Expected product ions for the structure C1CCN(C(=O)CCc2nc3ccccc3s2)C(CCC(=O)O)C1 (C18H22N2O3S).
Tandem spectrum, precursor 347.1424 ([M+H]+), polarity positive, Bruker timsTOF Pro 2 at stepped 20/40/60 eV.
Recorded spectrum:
strong (>30%): 190.0331 162.0377 148.0222
medium (5-30%): 347.1435 109.0112
weak (<5%): 158.1183 140.1074
